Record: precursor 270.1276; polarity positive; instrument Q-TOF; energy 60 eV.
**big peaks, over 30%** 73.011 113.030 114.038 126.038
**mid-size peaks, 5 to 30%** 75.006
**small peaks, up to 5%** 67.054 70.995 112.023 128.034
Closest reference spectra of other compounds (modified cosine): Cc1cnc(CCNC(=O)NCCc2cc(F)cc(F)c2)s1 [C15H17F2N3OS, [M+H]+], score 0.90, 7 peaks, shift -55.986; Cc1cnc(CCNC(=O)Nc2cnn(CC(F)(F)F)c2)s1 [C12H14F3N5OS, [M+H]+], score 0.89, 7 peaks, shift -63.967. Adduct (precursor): [M+H]+. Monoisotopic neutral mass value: 269.1198. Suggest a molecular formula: C12H19N3O2S. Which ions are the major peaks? 126.038 C6H8NS+; 114.038 C5H8NS+; 113.030 C5H7NS+. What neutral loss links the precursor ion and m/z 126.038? C6H12N2O2. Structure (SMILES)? Cc1cnc(CCNC(=O)NCC(O)C2CC2)s1.
